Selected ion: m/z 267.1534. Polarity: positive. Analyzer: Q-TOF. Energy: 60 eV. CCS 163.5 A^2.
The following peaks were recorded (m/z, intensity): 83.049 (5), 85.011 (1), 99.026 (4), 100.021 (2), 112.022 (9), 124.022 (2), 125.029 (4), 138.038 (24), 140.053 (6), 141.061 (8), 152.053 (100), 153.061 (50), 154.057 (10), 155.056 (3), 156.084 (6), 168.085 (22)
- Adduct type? [M+H]+
- Suggest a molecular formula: C14H22N2OS
- SMILES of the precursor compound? CC1CC1C(=O)NCCc1nc(C(C)(C)C)cs1
- Best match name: N-[2-(4-tert-butyl-1,3-thiazol-2-yl)ethyl]-2-methylcyclopropane-1-carboxamide
